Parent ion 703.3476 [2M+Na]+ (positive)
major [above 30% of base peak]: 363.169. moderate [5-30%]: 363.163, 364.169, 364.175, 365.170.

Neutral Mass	340.1787
Formula	C20H24N2O3
Fragments	363.169 C20H24N2NaO3+
Instrument	Bruker timsTOF Pro 2
Collision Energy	40 eV
Ccs	265.4
